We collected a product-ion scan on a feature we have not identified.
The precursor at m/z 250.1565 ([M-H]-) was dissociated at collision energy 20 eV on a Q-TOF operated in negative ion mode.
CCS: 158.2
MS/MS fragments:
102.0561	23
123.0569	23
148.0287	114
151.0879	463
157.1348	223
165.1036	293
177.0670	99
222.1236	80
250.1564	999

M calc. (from [M-H]-): 250.1565 + 1.0073 = 251.1638 Da
10 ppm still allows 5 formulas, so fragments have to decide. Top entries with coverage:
C13H21N3O2 +1.6 ppm, 85%
C10H22FN3O3 -3.0 ppm, 27%
C8H22ClN7 +5.0 ppm, 65%
C13H21N3O2 is favoured by the fragmentation data (+1.6 ppm; RDBE 5).
Key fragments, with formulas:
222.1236 C11H16N3O2-, loss of ethylene (C2H4)
177.0670 C9H9N2O2-, loss of C4H11N
165.1036 C9H13N2O-, loss of C4H7NO
157.1348 C8H17N2O-, loss of C5H3NO
151.0879 C8H11N2O-, loss of C5H9NO
148.0287 C7H4N2O2-, loss of C6H16N
Structural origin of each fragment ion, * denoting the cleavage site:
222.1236 *N(CC(=O)NC(C)(C)C)C(=O)c1ccc[nH]1
177.0670 *C(=O)CN(CC)C(=O)c1ccc[nH]1
157.1348 *N(CC)CC(=O)NC(C)(C)C
151.0879 *CN(CC)C(=O)c1ccc[nH]1
The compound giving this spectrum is N-tert-butyl-2-[N-ethyl-1-(1H-pyrrol-2-yl)formamido]acetamide, C13H21N3O2, SMILES CCN(CC(=O)NC(C)(C)C)C(=O)c1ccc[nH]1.
